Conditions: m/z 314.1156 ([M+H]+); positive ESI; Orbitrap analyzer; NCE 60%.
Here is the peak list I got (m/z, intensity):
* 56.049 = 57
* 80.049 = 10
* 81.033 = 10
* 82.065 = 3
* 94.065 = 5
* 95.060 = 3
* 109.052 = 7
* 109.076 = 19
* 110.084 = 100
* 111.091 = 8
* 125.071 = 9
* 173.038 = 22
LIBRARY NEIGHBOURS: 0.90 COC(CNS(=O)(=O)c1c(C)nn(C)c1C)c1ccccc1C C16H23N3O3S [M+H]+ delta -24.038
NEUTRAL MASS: 313.1096
CANDIDATE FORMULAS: C14H12FN7O (-1.3 ppm), C16H15F4NO (-2.1 ppm), C13H16FN3O5 (+3.0 ppm), C16H16ClN5 (-3.5 ppm), C13H19N3O4S (-4.2 ppm); 23 CHNOPSFCl formulas within 5 ppm
FORMULA: C13H19N3O4S
PRECURSOR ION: C13H20N3O4S+
FRAGMENTS: 173.038 C6H9N2O2S+, 111.091 C6H11N2+, 110.084 C6H10N2+, 109.076 C6H9N2+, 109.052 C6H7NO+, 81.033 C5H5O+, 80.049 C5H6N+, 56.049 C3H6N+
SMILES: COC(CNS(=O)(=O)c1c(C)nn(C)c1C)c1ccco1
